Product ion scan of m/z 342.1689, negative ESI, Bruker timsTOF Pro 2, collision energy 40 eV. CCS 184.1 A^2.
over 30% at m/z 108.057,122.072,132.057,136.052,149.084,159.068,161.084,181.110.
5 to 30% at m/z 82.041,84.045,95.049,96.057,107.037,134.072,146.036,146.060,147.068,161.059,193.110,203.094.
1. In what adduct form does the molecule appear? [M-H]-
2. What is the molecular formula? C16H21N7O2
3. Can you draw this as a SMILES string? COC1CC(c2nc(C)n[nH]2)N(Cc2cc(-c3cnn(C)c3)no2)C1
